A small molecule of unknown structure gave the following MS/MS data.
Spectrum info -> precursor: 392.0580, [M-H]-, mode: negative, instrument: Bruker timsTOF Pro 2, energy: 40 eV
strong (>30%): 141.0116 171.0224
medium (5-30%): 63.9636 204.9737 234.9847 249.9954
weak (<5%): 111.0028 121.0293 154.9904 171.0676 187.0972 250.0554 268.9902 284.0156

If [M-H]- is correct, the neutral compound is 392.0580 + 1.0073 = 393.0653 Da.
Mass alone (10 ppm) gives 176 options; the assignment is C15H20ClNO7S, error +1.0 ppm, RDBE 6.
My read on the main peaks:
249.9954 C8H9ClNO4S-, loss of C7H10O3
234.9847 C8H8ClO4S-, loss of C7H11NO3
204.9737 C7H6ClO3S-, loss of C8H13NO4
171.0224 C8H8ClO2-, loss of C7H11NO5S
154.9904 C7H4ClO2-, loss of C8H15NO5S
141.0116 C7H6ClO-, loss of C8H13NO6S
63.9636 O2S-, loss of C15H19ClNO5
Putative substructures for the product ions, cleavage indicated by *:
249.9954 *N(*)S(=O)(=O)c1cc(Cl)c(OC)cc1OC
234.9847 *S(=O)(=O)c1cc(Cl)c(OC)cc1OC
171.0224 *c1cc(Cl)c(OC)cc1OC
Name: 1-(5-chloro-2,4-dimethoxybenzenesulfonyl)-2-(methoxymethyl)pyrrolidine-2-carboxylic acid; Formula: C15H20ClNO7S; SMILES: COCC1(C(=O)O)CCCN1S(=O)(=O)c1cc(Cl)c(OC)cc1OC
